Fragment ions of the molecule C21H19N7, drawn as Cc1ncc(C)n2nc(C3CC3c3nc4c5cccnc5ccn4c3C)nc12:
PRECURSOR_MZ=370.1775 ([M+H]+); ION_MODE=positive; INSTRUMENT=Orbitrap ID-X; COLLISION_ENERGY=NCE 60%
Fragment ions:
BIG PEAKS (30-100%): 196.087 | MID-SIZE PEAKS (5-30%): 80.049 / 107.060 / 129.045 / 146.071 / 147.055 / 160.087 / 187.098 / 208.087 / 222.103 | SMALL PEAKS (0-5%): 125.071 / 170.071 / 182.071 / 209.095 / 220.087 / 247.098
